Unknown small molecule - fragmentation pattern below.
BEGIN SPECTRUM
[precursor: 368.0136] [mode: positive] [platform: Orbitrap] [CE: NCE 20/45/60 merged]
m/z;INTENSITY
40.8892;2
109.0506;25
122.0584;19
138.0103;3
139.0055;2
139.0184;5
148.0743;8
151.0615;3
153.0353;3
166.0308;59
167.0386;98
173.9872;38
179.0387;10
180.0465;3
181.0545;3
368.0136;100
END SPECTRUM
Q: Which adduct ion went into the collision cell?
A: [M+H]+
Q: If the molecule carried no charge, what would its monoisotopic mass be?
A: 367.0061
Q: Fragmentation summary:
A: 181.0545 C7H9N4S+; 179.0387 C7H7N4S+; 173.9872 C7H6Cl2N+; 167.0386 C6H7N4S+; 166.0308 C6H6N4S+
Q: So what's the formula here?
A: C14H11Cl2N5OS
Q: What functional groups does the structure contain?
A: amide; thioether; benzene ring; pyrimidine; aryl chloride
Q: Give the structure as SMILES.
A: Cc1cc(SCC(=O)Nc2c(Cl)cccc2Cl)n2cnnc2n1
